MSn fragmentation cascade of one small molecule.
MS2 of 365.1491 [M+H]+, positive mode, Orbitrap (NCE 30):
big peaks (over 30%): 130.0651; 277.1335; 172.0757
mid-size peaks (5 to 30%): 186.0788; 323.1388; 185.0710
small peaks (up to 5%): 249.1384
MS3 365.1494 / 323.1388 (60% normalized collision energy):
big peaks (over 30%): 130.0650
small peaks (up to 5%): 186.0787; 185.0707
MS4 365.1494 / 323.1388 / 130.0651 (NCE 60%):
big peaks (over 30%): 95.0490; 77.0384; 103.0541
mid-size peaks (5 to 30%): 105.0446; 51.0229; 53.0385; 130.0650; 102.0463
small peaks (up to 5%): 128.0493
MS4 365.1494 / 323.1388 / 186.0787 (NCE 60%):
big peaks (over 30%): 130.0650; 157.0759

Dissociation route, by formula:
C21H21N2O4+, minus C2H2O gives C19H19N2O3+, minus C10H11NO3 gives C9H8N+
C21H21N2O4+, minus C2H2O gives C19H19N2O3+, minus C8H9O2 gives C11H10N2O+
Based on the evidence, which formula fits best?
C21H20N2O4
Propose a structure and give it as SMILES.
CC(=O)c1cn(CC(=O)NC(Cc2ccccc2)C(=O)O)c2ccccc12
Substance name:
EiM08-11072
